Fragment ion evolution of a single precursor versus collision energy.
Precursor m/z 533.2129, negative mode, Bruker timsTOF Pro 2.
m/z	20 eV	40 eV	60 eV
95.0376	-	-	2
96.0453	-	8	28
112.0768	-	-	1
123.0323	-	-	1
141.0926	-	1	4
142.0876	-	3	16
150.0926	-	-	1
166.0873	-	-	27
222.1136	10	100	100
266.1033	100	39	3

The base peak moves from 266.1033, C13H16NO5-, at the lowest energy to 222.1136, C12H16NO3-, at the highest.
1. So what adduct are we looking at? [2M-H]-
2. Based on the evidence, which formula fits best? C13H17NO5
3. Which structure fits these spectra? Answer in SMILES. CC1(C(=O)NCc2ccc(C(=O)O)o2)CCCOC1
